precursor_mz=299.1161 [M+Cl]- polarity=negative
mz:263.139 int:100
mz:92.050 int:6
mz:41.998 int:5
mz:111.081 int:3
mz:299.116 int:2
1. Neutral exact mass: 264.1474
2. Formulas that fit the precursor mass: C12H22F2N2S (-1.8 ppm), C14H20N2O3 (-2.6 ppm), C14H23ClF2 (+4.0 ppm); 6 CHNOPSFCl formulas within 5 ppm
3. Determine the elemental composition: C14H20N2O3
4. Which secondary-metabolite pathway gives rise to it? Amino acids and Peptides > Small peptides > Dipeptides
5. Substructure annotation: amide; benzene ring
6. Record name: Vorinostat
7. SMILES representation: O=C(CCCCCCC(=O)Nc1ccccc1)NO
8. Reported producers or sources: Humicola fuscoatra
9. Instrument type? Orbitrap ID-X
10. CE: NCE 15/20/60 merged
